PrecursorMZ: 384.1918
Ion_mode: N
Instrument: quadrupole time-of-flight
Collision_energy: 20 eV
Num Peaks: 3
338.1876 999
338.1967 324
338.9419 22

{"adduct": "[M+HCOO]-", "candidate_formulas": "C20H25N3O2 (-3.2 ppm), C18H30NO3P (-8.1 ppm), C14H27F2N3O4 (-9.9 ppm); 27 CHNOPSFCl formulas within 10 ppm", "formula": "C20H25N3O2", "fragments": "338.1876 C20H24N3O2-", "smiles": "Cc1cccc2c(CC(=O)N3CCC(NC(=O)C4CC4)CC3)c[nH]c12"}
